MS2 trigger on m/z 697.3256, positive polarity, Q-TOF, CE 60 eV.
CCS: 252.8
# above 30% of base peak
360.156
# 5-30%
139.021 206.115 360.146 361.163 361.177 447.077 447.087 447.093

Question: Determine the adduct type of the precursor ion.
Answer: [2M+Na]+
Question: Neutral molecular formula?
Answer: C21H23NO3
Question: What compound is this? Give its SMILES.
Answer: c1cccc2c1C(=O)OC(C)(C(=O)Nc1c(CC)cccc1CC)C2
